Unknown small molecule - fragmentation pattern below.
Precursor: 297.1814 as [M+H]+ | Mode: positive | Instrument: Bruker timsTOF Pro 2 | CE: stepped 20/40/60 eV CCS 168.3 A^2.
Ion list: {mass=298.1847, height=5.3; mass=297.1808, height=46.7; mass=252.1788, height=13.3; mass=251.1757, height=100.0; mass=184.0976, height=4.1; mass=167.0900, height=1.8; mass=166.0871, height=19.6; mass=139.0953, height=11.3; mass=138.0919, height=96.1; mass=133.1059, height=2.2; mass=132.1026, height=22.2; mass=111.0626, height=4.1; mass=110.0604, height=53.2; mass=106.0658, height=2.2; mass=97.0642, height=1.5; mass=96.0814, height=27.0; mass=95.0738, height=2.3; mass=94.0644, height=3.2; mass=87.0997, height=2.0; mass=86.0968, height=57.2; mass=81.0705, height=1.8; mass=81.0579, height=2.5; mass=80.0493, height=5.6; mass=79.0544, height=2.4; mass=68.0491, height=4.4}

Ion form [M+H]+; neutral M computed as 297.1814 - 1.0073 = 296.1741.
Mass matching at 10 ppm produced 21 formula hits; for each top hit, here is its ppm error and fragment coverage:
C15H24N2O4 +1.7 ppm, 89%
C13H21FN6O -6.6 ppm, 79%
C8H21FN8O3 +7.0 ppm, 57%
C13H21FN6O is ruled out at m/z 132.1026, a fragment that C15H24N2O4 explains as C6H14NO2+.
C15H24N2O4 was retained as the molecular formula: +1.7 ppm, RDBE 5, best fragment agreement.
Can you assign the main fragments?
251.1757 C14H23N2O2+, loss of formic acid (or H2O + CO) (CH2O2)
166.0871 C9H12NO2+, loss of C6H13NO2
138.0919 C8H12NO+, loss of C7H13NO3
132.1026 C6H14NO2+, loss of C9H11NO2
110.0604 C6H8NO+, loss of C9H17NO3
96.0814 C6H10N+, loss of C9H15NO4
86.0968 C5H12N+, loss of C10H13NO4; leucine/isoleucine immonium
Bond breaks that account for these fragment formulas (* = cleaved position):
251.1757 *C(NC(=O)C(C)Cc1c(C)noc1C)C(C)CC
166.0871 *C(=O)C(C)Cc1c(C)noc1C
138.0919 *C(C)Cc1c(C)noc1C
132.1026 *NC(C(=O)O)C(C)CC
Structure: CCC(C)C(NC(=O)C(C)Cc1c(C)noc1C)C(=O)O (C15H24N2O4).
Can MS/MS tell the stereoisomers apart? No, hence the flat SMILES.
